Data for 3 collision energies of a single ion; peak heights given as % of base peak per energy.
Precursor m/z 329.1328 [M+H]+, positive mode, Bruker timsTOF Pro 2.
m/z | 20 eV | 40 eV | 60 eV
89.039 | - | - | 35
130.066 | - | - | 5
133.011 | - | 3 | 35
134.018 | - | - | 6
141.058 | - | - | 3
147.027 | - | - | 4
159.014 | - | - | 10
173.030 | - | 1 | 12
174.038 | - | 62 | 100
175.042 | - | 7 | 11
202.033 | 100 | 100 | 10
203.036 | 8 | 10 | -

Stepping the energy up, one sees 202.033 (C11H8NOS+) lose its lead to 174.038 (C10H8NS+).
- Interpreted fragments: 202.033 C11H8NOS+; 174.038 C10H8NS+; 173.030 C10H7NS+; 159.014 C9H5NS+; 89.039 C7H5+
- Neutral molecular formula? C18H20N2O2S
- Tentative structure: Cc1nc(-c2ccc(C(=O)NC3CC3C3CCCO3)cc2)cs1
